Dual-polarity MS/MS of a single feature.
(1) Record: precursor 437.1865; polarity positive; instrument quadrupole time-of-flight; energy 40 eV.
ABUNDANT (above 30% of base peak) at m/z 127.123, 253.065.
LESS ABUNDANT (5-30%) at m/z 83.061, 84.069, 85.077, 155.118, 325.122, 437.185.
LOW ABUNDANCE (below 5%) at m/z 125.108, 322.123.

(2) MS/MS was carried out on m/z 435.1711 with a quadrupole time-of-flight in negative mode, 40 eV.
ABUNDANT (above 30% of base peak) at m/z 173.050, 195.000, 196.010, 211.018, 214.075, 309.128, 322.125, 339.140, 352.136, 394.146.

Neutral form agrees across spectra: 436.1792 from 437.1865 as [M+H]+; 436.1784 from 435.1711 as [M-H]-.
Suggest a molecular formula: C20H28N4O5S. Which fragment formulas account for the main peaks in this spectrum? from the [M+H]+ precursor, 325.122 C15H21N2O4S+, 155.118 C8H15N2O+, 127.123 C7H15N2+, 84.069 C4H8N2+, 83.061 C4H7N2+. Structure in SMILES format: N(C(=O)c1cccc(S(=O)(=O)N2CCN(C(CC)CO)CC2)c1)c1c(C)noc1C.
